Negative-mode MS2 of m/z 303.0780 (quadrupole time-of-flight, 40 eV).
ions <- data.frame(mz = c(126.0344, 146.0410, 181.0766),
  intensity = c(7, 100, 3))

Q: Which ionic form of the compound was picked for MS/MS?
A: [M-H]-
Q: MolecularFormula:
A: C15H13FN2O4
Q: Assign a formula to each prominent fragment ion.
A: 146.0410 C9H5FN-, 126.0344 C9H4N-
Q: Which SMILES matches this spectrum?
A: O=C(O)C1COCCN1C(=O)c1cc(F)cc2cccnc12
